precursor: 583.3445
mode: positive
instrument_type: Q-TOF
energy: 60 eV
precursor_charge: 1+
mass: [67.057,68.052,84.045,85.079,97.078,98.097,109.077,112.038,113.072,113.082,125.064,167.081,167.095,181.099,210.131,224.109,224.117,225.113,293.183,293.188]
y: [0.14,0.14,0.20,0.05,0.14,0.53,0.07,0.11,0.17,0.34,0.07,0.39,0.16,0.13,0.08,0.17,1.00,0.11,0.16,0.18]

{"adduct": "[2M+H]+", "neutral_mass": "291.1695", "formula": "C14H21N5O2", "smiles": "Cn1nncc1CNC(=O)C1CC(=O)N(C2CCCC2)C1"}
